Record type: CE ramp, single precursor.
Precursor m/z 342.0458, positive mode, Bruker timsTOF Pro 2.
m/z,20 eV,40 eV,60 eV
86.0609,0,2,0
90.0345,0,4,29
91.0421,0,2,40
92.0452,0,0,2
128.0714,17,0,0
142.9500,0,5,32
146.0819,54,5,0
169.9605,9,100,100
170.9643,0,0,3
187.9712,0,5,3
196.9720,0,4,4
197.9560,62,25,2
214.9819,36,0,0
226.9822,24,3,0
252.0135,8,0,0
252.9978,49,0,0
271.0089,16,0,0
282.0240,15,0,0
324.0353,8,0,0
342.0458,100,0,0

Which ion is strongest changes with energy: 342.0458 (C13H17BrN3O3+) at the low end, 169.9605 (C6H5BrN+) at the high end.
State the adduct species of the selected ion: [M+H]+
Assigned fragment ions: 282.0240 C11H13BrN3O+, 252.9978 C10H10BrN2O+, 226.9822 C8H8BrN2O+, 214.9819 C7H8BrN2O+, 197.9560 C7H5BrNO+, 169.9605 C6H5BrN+, 128.0714 C6H10NO2+, 91.0421 C6H5N+
What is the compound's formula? C13H16BrN3O3
Enter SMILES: COCC(=O)NC1CN(C(=O)c2nc(C)ccc2Br)C1
